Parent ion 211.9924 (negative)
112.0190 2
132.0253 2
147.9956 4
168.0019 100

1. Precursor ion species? [M-H]-
2. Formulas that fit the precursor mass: C9H5ClFNO2 (+1.8 ppm), C8H5FNO3P (+2.7 ppm), C5H6F2NO4P (-2.7 ppm); 5 CHNOPSFCl formulas within 5 ppm
3. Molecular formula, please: C9H5ClFNO2
4. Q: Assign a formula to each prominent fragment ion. 168.0019 C8H4ClFN-, 147.9956 C8H3ClN-
5. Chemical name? 3-chloro-5-fluoro-1H-indole-2-carboxylic acid
6. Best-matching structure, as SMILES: [nH]1c(C(=O)O)c(Cl)c2cc(F)ccc12
7. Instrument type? Orbitrap ID-X
8. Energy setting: NCE 60%
